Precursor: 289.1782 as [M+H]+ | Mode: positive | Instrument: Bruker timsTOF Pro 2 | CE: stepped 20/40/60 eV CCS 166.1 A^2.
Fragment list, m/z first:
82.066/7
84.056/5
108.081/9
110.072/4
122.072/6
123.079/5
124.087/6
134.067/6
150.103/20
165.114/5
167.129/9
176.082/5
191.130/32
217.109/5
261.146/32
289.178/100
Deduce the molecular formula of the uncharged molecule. C14H20N6O. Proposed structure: C1CC(c2nncn2C)CCN1c1cc(OCC)ncn1.
